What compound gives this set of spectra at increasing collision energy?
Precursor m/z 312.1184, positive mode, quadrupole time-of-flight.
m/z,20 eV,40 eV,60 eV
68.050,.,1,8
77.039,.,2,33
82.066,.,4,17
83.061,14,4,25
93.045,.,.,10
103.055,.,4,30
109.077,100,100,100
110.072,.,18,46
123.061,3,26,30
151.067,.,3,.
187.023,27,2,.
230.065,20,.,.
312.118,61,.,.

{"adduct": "[M+H]+", "fragments": "230.065 C10H13FNO2S+; 187.023 C8H8FO2S+; 123.061 C8H8F+; 110.072 C5H8N3+; 109.077 C6H9N2+; 103.055 C8H7+; 83.061 C4H7N2+", "formula": "C14H18FN3O2S", "smiles": "Cc1cc(S(=O)(=O)NC(C)c2cnn(C)c2)cc(C)c1F", "name": "4-fluoro-3,5-dimethyl-N-[1-(1-methyl-1H-pyrazol-4-yl)ethyl]benzene-1-sulfonamide"}
